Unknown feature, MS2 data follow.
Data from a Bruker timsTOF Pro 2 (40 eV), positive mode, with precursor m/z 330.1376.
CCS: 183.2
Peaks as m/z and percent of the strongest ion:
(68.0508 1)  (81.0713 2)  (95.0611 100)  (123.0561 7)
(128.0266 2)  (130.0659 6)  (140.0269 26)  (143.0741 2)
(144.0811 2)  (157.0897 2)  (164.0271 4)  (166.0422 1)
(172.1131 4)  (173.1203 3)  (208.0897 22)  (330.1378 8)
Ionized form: [M+H]+
What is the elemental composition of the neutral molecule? C18H20ClN3O
Structure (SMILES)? Cn1cc(CC(=O)N2CC3(CCCC3)c3cccc(Cl)c32)cn1
Proper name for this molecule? 1-{7'-chloro-1',2'-dihydrospiro[cyclopentane-1,3'-indol]-1'-yl}-2-(1-methyl-1H-pyrazol-4-yl)ethan-1-one
